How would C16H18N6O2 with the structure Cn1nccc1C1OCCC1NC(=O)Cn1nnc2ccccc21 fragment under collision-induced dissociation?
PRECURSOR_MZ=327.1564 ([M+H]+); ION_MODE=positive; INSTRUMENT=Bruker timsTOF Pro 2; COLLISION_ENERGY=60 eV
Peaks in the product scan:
```
77.0400/416 C6H5+;
83.0611/218 C4H7N2+;
94.0658/201;
95.0616/999 C5H7N2+;
96.0452/140 C5H6NO+;
104.0509/197 C7H6N+;
106.0656/213 C7H8N+;
109.0402/400 C5H5N2O+;
111.0560/143 C5H7N2O+;
119.0605/218 C7H7N2+;
121.0770/197 C7H9N2+;
123.0555/205 C6H7N2O+;
131.0610/156 C8H7N2+;
133.0762/167 C8H9N2+;
138.0671/138 C6H8N3O+;
148.0875/202 C8H10N3+
```
